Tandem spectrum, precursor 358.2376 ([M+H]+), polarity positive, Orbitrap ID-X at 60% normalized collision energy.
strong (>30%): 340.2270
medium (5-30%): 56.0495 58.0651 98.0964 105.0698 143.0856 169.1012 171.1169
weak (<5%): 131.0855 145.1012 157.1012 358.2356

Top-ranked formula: C22H31NO3. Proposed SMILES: C=C1C2CC3(C1O)C1CC4C5(C)CCC(O)C4(C1N(CC)C5)C3CC2=O. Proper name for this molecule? Songorine.
